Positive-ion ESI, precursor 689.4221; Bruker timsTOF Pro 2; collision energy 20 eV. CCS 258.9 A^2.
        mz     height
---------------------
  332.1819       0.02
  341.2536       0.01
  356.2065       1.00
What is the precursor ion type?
[2M+Na]+
Exact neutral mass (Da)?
333.2165
MolecularFormula:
C17H27N5O2
Identify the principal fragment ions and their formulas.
356.2065 C17H27N5NaO2+
